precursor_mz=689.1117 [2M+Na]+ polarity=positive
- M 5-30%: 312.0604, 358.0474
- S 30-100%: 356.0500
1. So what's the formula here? C15H15N3O2S2
2. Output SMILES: O=c1oc(-c2cccs2)nn1Cc1csc(C2CCCC2)n1
3. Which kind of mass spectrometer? Bruker timsTOF Pro 2
4. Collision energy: 40 eV
5. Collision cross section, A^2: 254.7
